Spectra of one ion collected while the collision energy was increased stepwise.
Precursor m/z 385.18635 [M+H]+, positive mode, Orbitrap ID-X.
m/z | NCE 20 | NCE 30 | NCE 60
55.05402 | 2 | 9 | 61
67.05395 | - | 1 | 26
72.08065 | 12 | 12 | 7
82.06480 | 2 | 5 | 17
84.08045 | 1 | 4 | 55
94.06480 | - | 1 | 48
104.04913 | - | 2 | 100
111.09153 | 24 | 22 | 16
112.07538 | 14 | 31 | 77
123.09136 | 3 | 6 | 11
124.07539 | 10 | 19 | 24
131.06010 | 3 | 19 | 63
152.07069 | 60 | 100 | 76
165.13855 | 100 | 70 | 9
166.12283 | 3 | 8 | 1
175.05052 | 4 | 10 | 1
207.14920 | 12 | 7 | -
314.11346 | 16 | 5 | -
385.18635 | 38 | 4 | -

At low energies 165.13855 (C10H17N2+) dominates the spectrum; 104.04913 (C7H6N+) does so at high energies.
Candidate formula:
C20H24N4O4
Annotated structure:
O=C(NCC1CC1)C1CCCN(C(=O)Cn2nc(-c3ccccc3)oc2=O)C1
